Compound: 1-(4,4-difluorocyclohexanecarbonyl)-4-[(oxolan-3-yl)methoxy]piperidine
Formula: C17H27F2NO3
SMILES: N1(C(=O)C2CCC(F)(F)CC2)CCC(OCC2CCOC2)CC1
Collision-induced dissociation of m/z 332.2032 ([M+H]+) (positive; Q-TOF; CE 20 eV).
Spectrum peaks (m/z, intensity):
strong (>30%): 332.204 312.198
medium (5-30%): 230.136 210.130 84.081
weak (<5%): 186.150 168.083
